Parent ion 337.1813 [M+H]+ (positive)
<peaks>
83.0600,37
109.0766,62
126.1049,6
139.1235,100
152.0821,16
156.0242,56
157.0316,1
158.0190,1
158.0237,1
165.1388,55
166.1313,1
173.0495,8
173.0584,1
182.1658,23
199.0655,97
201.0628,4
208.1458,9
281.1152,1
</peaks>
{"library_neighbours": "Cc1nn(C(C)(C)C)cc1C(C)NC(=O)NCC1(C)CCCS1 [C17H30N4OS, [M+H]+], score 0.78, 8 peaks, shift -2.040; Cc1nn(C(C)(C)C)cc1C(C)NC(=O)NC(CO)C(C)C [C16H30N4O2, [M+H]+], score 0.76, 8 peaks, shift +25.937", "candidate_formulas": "C15H24N6OS (+2.4 ppm), C12H22F6N4 (-2.5 ppm), C16H29FO4S (-9.0 ppm); 36 CHNOPSFCl formulas within 10 ppm", "formula": "C15H24N6OS", "fragments": "199.0655 C7H11N4OS+; 182.1658 C10H20N3+; 165.1388 C10H17N2+; 156.0242 C5H6N3OS+; 152.0821 C7H10N3O+; 139.1235 C8H15N2+; 109.0766 C6H9N2+; 83.0600 C4H7N2+", "groups": "urea; pyrazole", "smiles": "CCc1nnc(NC(=O)NC(C)c2cn(C(C)(C)C)nc2C)s1", "instrument": "Bruker timsTOF Pro 2", "collision_energy": "20 eV", "ccs": "186.8"}
